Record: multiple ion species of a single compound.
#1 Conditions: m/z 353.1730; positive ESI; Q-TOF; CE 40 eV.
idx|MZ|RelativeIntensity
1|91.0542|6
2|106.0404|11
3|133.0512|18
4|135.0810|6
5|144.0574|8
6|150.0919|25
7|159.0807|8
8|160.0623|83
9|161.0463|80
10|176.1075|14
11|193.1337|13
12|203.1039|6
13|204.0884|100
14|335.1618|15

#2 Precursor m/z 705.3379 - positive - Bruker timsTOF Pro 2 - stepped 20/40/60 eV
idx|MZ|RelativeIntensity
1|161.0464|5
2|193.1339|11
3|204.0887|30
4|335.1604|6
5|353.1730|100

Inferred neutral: 352.1657 from 353.1730 as [M+H]+; 352.1653 from 705.3379 as [2M+H]+
Formula	C18H20N6O2
Fragments	from the [2M+H]+ precursor, 353.1730 C18H21N6O2+; 335.1604 C18H19N6O+; 204.0887 C9H10N5O+; 193.1339 C11H17N2O+; 161.0464 C7H5N4O+
Smiles	COc1ccccc1C1CN(C(=O)Cc2nc3ncccn3n2)CCN1
